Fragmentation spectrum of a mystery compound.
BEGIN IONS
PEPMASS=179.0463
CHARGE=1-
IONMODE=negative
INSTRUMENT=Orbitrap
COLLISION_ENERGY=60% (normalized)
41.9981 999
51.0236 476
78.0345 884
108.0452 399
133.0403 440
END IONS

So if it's [M-H]-, the molecule itself is 179.0463 + 1.0073 = 180.0536 Da.
Got 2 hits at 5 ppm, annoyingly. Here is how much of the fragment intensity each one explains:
C8H8N2O3 +0.5 ppm, 100%
C6H10F2N2S +1.7 ppm, 43%
Under C8H8N2O3, m/z 41.9981 reads as CNO-; under C6H10F2N2S it has no valid formula.
With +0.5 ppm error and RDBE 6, C8H8N2O3 fits the fragments better than the alternatives.
Fragment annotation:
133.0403 C7H5N2O-, loss of formic acid (or H2O + CO) (CH2O2)
108.0452 C6H6NO-, loss of C2HNO2
78.0345 C5H4N-, loss of C3H3NO3
41.9981 CNO-, loss of C7H7NO2; cyanate
Ontology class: Organic acids and derivatives > Carboxylic acids and derivatives > Amino acids, peptides, and analogues
The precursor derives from Nicotinuric acid (C8H8N2O3), SMILES O=C(O)CNC(=O)c1cccnc1.
